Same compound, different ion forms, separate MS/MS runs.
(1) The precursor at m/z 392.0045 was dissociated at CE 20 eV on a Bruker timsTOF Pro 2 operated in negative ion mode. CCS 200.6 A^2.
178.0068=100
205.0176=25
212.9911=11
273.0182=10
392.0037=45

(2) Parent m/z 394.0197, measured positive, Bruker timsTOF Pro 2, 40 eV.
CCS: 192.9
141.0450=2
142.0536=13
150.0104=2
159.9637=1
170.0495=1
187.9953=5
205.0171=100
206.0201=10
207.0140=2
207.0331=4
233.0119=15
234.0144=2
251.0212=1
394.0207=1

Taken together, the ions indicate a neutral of 393.0118 from 392.0045 as [M-H]-, 393.0124 from 394.0197 as [M+H]+.
1. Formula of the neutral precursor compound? C15H12ClN5O2S2
2. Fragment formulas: from the [M-H]- precursor, 205.0176 C10H6ClN2O-
3. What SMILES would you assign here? CCSc1nnc(NC(=O)c2nn(-c3cccc(Cl)c3)ccc2=O)s1
